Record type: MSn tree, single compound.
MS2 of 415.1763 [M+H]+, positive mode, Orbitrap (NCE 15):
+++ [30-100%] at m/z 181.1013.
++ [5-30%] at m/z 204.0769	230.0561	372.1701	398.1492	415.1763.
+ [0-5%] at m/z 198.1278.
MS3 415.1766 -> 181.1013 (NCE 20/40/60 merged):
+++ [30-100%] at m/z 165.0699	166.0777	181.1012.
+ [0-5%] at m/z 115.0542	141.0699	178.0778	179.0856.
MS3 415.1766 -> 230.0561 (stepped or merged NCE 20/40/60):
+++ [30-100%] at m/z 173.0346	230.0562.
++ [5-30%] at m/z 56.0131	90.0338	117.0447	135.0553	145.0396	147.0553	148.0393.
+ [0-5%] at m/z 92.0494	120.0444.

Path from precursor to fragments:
C24H23N4O3+ -(C10H10N4O3)-> C14H13+
C24H23N4O3+ -(C13H15N)-> C11H8N3O3+
FORMULA: C24H22N4O3
SMILES: Cc1ccc(-c2cccc(CNC(=O)Nc3cccc(N4C(=O)CNC4=O)c3)c2)cc1
